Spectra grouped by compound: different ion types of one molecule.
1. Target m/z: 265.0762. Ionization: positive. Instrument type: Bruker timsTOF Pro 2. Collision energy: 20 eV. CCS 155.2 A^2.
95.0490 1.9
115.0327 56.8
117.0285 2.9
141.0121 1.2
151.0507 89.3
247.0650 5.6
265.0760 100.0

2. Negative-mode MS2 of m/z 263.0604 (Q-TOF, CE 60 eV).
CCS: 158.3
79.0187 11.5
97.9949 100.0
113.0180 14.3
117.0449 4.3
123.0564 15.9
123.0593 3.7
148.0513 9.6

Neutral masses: 264.0689 from 265.0762 as [M+H]+, 264.0677 from 263.0604 as [M-H]-.
1. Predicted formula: C11H12N4O2S
2. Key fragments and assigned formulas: from the [M-H]- precursor, 148.0513 C7H6N3O-; 123.0564 C6H7N2O-; 117.0449 C7H5N2-; 113.0180 C4H5N2S-; 97.9949 C3H2N2S-
3. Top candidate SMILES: Cc1csc(NC(=O)c2c(C)c(C)n[nH]c2=O)n1
